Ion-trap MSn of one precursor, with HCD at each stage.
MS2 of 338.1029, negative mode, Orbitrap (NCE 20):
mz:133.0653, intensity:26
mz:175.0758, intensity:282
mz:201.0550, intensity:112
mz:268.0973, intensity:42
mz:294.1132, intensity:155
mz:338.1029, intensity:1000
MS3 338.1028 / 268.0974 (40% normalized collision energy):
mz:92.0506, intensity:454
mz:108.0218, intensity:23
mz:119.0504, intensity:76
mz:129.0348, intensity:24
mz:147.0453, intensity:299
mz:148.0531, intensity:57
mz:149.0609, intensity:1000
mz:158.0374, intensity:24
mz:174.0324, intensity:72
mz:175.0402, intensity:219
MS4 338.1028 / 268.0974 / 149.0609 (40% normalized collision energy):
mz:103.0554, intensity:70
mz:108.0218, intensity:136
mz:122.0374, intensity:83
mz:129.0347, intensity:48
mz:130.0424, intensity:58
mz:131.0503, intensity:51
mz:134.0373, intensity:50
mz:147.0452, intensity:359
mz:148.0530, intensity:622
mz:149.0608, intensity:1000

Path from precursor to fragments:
C19H16NO5-, minus C3H2O2 gives C16H14NO3-, minus C7H5NO gives C9H9O2-
Ion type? [M-H]-. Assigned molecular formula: C19H17NO5. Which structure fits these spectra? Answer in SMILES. O=C(O)c1ccc(NC(=O)C2CC2c2ccc3c(c2)OCCO3)cc1.
